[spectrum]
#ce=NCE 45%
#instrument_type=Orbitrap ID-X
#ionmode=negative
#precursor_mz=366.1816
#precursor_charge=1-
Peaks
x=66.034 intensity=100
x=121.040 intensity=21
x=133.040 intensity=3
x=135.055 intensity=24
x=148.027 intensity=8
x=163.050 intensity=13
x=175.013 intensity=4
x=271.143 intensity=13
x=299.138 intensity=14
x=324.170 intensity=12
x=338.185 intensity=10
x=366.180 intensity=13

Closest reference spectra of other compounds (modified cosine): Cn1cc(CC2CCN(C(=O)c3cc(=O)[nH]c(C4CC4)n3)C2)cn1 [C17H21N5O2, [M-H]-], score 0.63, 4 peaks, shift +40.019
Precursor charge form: [M-H]-
Monoisotopic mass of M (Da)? 367.1896
Elemental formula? C21H25N3O3
2D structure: O=C(CC1(Cn2cccc2)CCCCC1)Nc1ccc2c(c1)OCC(=O)N2
Compound: N-(3-oxo-3,4-dihydro-2H-1,4-benzoxazin-7-yl)-2-[1-(1H-pyrrol-1-ylmethyl)cyclohexyl]acetamide
